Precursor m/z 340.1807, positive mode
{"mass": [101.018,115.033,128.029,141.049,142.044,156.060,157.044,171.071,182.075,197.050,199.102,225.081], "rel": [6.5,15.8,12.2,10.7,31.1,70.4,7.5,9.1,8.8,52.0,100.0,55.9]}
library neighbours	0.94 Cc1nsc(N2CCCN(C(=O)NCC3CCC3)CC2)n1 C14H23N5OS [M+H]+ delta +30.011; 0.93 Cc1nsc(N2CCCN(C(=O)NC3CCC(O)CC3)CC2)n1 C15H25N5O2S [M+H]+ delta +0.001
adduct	[M+H]+
neutral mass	339.1729
formula	C15H25N5O2S
precursor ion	C15H26N5O2S+
smiles	CCOC1CC(NC(=O)N2CCCN(c3nc(C)ns3)CC2)C1
instrument	Bruker timsTOF Pro 2
collision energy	40 eV
ccs	174.4
